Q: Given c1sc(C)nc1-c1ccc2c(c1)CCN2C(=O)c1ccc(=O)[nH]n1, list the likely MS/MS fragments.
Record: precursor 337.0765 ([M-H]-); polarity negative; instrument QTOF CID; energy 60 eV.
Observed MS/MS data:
strong (>30%): 172.022 [C10H6NS-] 173.030 [C10H7NS-] 174.038 [C10H8NS-] 213.049 [C12H9N2S-]
medium (5-30%): 92.998 215.065 [C12H11N2S-]
weak (<5%): 147.026 197.031 [C12H7NS-] 223.049 239.061
CCS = 190.0
